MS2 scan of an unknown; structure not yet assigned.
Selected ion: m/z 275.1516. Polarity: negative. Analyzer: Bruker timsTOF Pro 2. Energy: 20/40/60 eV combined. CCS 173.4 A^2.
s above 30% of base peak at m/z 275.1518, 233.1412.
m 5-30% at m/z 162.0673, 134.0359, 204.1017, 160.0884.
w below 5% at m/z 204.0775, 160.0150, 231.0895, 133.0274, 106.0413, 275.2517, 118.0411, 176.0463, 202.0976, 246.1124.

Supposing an [M-H]- ion, M works out to 275.1516 + 1.0073 = 276.1589 Da.
9 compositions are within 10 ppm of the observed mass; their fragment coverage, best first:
C14H20N4O2 +0.9 ppm, 100%
C9H21ClN8 +4.0 ppm, 88%
C12H19F3N4 +9.8 ppm, 85%
C12H25N2O3P -5.1 ppm, 68%
Taking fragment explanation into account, C14H20N4O2 ranks highest (+0.9 ppm; RDBE 7).
Interpretation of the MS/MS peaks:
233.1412 C12H17N4O-, loss of ketene (C2H2O)
231.0895 C11H11N4O2-, loss of C3H8
204.0775 C10H10N3O2-, loss of pyrrolidine (C4H9N)
162.0673 C8H8N3O-, loss of C6H11NO
160.0884 C9H10N3-, loss of C5H9NO2
134.0359 C6H4N3O-, loss of C8H15NO
The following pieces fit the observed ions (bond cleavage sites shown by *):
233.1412 *N(CC)c1ccc(NC(=O)N2CCCC2)cn1
231.0895 *C(=O)N(*)c1ccc(NC(=O)N2CCCC2)cn1
204.0775 *C(=O)Nc1ccc(N(CC)C(C)=O)nc1
Final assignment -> N-[6-(N-ethylacetamido)pyridin-3-yl]pyrrolidine-1-carboxamide, C14H20N4O2, CCN(C(C)=O)c1ccc(NC(=O)N2CCCC2)cn1
